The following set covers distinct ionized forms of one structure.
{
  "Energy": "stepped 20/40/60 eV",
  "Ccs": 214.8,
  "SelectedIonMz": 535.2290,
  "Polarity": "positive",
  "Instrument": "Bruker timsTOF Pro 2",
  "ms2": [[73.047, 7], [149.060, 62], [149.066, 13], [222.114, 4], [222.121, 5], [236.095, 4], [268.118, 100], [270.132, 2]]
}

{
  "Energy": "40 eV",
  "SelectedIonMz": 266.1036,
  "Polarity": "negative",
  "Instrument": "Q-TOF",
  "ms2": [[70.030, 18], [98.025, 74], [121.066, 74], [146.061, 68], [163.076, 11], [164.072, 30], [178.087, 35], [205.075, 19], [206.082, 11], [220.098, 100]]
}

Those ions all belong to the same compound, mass 267.1109 from 535.2290 as [2M+H]+, 267.1109 from 266.1036 as [M-H]-.
What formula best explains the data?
C13H17NO5
Fragmentation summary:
from the [M-H]- precursor, 220.098 C12H14NO3-; 178.087 C10H12NO2-; 146.061 C9H8NO-; 121.066 C8H9O-; 98.025 C4H4NO2-
What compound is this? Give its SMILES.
COCc1ccc(C(=O)NCC(C)(O)C(=O)O)cc1
Assigned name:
2-hydroxy-3-{[4-(methoxymethyl)phenyl]formamido}-2-methylpropanoic acid
